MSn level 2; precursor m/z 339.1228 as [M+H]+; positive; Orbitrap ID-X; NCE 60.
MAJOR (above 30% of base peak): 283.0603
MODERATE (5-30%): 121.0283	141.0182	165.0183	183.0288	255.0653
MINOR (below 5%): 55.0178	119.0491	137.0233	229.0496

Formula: C20H18O5
Name: Wighteone
Smiles: CC(C)=CCc1c(O)cc2occ(-c3ccc(O)cc3)c(=O)c2c1O
Main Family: Fabaceae
